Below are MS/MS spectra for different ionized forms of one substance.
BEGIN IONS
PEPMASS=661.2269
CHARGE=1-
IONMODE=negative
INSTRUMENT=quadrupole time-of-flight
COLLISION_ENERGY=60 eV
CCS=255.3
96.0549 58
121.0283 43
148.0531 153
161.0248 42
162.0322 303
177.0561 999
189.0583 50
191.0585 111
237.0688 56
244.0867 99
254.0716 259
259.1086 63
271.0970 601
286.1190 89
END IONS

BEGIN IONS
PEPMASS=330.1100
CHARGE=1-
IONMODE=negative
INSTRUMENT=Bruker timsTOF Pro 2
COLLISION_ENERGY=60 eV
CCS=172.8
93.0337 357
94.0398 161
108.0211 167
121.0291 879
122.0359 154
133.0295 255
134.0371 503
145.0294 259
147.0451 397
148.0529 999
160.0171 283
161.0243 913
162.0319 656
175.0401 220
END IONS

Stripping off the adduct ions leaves 331.1171 from 661.2269 as [2M-H]-, 331.1173 from 330.1100 as [M-H]-.
1. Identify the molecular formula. C16H17N3O5
2. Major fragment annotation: from the [M-H]- precursor, 162.0319 C7H4N3O2-, 148.0529 C7H6N3O-, 147.0451 C9H7O2-, 134.0371 C6H4N3O-, 121.0291 C7H5O2-
3. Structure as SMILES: COc1ccc2c(c1)CC(C(=O)Nc1cnn(CC(=O)O)c1)CO2
